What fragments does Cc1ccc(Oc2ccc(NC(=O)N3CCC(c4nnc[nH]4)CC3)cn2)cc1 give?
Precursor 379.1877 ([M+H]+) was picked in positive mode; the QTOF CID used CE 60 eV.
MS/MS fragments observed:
227.0821:999[C13H11N2O2+] 209.0713:92[C13H9N2O+] 208.0640:54 199.0870:84[C12H11N2O+] 184.0648:122 181.0765:58[C12H9N2+] 154.0655:79[C11H8N+] 153.1139:63[C7H13N4+] 151.0985:70[C7H11N4+] 137.0351:228[C6H5N2O2+] 136.0877:250[C7H10N3+] 129.0710:51 121.0645:42 119.0246:254[C6H3N2O+] 118.0658:49 110.0721:43[C5H8N3+] 108.0564:108[C5H6N3+] 107.0244:88[C5H3N2O+] 91.0550:511[C7H7+]
